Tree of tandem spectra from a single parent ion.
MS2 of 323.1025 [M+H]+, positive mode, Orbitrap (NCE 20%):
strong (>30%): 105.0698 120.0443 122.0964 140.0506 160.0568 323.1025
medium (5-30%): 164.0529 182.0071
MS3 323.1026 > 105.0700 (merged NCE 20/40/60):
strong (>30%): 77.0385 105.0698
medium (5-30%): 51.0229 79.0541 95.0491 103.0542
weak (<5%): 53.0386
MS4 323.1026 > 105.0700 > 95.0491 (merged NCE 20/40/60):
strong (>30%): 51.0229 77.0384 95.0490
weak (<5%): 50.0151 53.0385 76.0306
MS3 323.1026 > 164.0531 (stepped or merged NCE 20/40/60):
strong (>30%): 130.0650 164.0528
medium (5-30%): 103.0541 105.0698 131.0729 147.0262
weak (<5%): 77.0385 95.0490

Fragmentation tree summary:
C16H17F2N2OS+ -(C8H8F2N2OS)-> C8H9+
C16H17F2N2OS+ -(C7H7F2NO)-> C9H10NS+
{"formula": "C16H16F2N2OS", "smiles": "FC(F)Oc1ccccc1NC(=S)NCCc1ccccc1"}
